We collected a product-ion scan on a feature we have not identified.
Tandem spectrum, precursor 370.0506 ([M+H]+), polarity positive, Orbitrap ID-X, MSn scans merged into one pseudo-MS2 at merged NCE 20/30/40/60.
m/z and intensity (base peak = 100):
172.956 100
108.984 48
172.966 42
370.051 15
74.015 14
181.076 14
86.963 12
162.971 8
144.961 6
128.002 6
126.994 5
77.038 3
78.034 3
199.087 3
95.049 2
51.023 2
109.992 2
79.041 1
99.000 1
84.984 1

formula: C19H13Cl2N3O
smiles: O=C(NN=C(c1ccccc1)c1cccnc1)c1ccc(Cl)cc1Cl
